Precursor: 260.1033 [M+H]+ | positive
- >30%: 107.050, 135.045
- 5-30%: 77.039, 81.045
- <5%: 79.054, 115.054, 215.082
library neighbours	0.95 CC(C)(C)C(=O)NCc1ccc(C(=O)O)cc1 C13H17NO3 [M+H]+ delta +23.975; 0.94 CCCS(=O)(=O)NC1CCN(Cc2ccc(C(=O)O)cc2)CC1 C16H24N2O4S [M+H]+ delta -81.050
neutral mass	259.0957
candidate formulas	C13H13N3O3 (+1.3 ppm), C6H19ClN5O2P (-1.8 ppm), C11H18NO4P (-5.1 ppm); 21 CHNOPSFCl formulas within 10 ppm
formula	C13H13N3O3
fragments	135.045 C8H7O2+, 107.050 C7H7O+, 81.045 C4H5N2+, 79.054 C6H7+, 77.039 C6H5+
diagnostic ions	77.039 = phenyl
rdbe	9
smiles	O=C(Cn1cccn1)NCc1ccc(C(=O)O)cc1
instrument	Bruker timsTOF Pro 2
collision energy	40 eV
ccs	164.8
